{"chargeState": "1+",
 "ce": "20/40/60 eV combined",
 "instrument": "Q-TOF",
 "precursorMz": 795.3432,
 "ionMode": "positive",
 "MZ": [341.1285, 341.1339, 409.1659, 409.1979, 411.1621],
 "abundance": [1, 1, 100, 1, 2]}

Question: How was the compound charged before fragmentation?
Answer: [2M+Na]+
Question: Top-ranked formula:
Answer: C20H26N4O2S
